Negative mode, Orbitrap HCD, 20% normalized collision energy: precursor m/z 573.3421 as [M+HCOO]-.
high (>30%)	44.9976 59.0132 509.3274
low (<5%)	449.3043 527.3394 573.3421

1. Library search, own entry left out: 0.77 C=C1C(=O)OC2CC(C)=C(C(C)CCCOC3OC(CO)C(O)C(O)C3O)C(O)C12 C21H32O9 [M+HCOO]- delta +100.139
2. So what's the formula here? C32H48O6
3. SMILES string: CC(=O)OC(CC(C)C1=C2CC(O)C3C4(C)CCC(=O)C(C)(C)C4CCC3(C)C2(C)CC1=O)C1OC1(C)C
4. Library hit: Alisol C monoacetate
